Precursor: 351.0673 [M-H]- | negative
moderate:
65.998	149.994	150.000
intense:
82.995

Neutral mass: 352.0742. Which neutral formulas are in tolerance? C16H12N6O2S (+0.9 ppm), C12H18Cl2F4N2O (+3.8 ppm), C11H10ClFN10O (+9.7 ppm); 134 CHNOPSFCl formulas within 10 ppm. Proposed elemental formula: C16H12N6O2S. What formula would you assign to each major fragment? 150.000 C7H4NOS-, 82.995 C4H3S-, 65.998 C3NO-. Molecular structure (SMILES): Cn1nnnc1-c1cccc(NC(=O)c2cc(-c3cccs3)on2)c1. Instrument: Bruker timsTOF Pro 2. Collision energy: 60 eV. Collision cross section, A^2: 203.2.
